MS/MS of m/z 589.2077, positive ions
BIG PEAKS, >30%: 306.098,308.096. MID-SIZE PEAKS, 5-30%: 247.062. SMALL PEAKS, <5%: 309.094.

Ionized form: [2M+Na]+
Empirical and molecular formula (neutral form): C13H18ClN3O2
Instrument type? Bruker timsTOF Pro 2
Collision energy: 20/40/60 eV combined
CCS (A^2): 230.4
